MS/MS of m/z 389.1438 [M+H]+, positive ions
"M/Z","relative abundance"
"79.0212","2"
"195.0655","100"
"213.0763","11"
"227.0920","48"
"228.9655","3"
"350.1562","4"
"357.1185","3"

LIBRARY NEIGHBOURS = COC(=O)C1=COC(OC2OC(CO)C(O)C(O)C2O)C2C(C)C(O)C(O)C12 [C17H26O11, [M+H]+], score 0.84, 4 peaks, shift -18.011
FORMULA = C17H24O10
FRAGMENTS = 227.0920 C11H15O5+, 213.0763 C10H13O5+, 195.0655 C10H11O4+
CLASS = Lipids and lipid-like molecules > Prenol lipids > Terpene glycosides
NP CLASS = Terpenoids > Monoterpenoids > Iridoids monoterpenoids
SMILES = COC(=O)C1=COC(OC2OC(CO)C(O)C(O)C2O)C2C(C)CC(=O)C12
NAME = Verbenalin
MAIN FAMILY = Verbenaceae
INSTRUMENT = Orbitrap ID-X
COLLISION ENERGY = NCE 15
